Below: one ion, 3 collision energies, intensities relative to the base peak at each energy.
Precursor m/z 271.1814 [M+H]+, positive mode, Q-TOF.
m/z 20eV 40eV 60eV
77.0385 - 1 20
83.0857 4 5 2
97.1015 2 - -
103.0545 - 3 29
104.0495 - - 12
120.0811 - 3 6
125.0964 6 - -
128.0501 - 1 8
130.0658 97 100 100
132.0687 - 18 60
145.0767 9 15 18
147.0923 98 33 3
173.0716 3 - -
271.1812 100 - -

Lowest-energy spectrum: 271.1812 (C17H23N2O+) on top. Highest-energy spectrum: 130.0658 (C9H8N+) on top.
Question: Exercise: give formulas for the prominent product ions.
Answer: 147.0923 C9H11N2+, 145.0767 C9H9N2+, 132.0687 C8H8N2+, 130.0658 C9H8N+, 104.0495 C7H6N+, 77.0385 C6H5+
Question: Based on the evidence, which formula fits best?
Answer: C17H22N2O
Question: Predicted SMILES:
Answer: C=CCC(C)(C)CC(=O)Nc1c(C)[nH]c2ccccc12
